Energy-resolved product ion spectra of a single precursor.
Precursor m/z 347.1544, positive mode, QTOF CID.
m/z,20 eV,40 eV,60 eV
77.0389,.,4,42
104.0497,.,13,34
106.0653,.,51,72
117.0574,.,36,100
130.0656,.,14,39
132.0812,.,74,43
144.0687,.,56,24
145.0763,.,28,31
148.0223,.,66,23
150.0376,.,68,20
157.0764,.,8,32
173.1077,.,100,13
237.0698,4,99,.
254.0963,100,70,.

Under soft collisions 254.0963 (C11H16N3O2S+) leads; under hard collisions 117.0574 (C8H7N+) leads.
- PRECURSOR_TYPE: [M+H]+
- So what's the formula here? C17H22N4O2S
- Predicted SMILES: NS(=O)(=O)c1ccccc1N1CCN(CCc2ccncc2)CC1
- State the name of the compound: 2-{4-[2-(pyridin-4-yl)ethyl]piperazin-1-yl}benzene-1-sulfonamide
